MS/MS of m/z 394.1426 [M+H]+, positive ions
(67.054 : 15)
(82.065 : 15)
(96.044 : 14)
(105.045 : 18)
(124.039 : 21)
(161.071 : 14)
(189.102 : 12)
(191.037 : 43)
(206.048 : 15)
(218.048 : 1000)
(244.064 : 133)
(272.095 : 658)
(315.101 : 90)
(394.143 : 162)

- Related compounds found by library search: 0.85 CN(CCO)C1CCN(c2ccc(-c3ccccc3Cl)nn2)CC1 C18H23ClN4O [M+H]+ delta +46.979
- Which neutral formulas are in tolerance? C21H19F4NO2 (+0.3 ppm), C21H20ClN5O (-0.8 ppm), C15H25Cl2F4N3 (-2.1 ppm), C18H26ClF2NO2S (+3.2 ppm), C19H19N7OS (-4.7 ppm); 66 CHNOPSFCl formulas within 5 ppm
- Composition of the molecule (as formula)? C21H20ClN5O
- Interpreted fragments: 315.101 C16H16ClN4O+; 272.095 C15H15ClN3+; 244.064 C13H11ClN3+; 218.048 C11H9ClN3+; 191.037 C10H8ClN2+
- Suggested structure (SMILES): O=C(NC1CCN(c2ccc(-c3ccccc3Cl)nn2)CC1)c1ccccn1
- Which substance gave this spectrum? N-{1-[6-(2-chlorophenyl)pyridazin-3-yl]piperidin-4-yl}pyridine-2-carboxamide
- Which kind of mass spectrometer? Orbitrap ID-X
- Energy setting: NCE 45%
